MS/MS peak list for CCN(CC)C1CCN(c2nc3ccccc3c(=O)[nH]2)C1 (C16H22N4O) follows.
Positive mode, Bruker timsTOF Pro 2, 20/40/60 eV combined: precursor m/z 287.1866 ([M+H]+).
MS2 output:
# > 30 %
145.0406 [C8H5N2O+] 186.0669 [C10H8N3O+] 214.0979 [C12H12N3O+] 287.1869 [C16H23N4O+]
# 5–30 %
90.0344 117.0457 [C7H5N2+] 172.0768 174.0674 [C9H8N3O+] 185.0589 [C10H7N3O+] 197.0725 [C12H9N2O+] 259.1561 [C14H19N4O+]
# ≤ 5 %
132.0453 158.0726 [C9H8N3+] 188.0837 [C10H10N3O+]
CCS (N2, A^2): 166.7
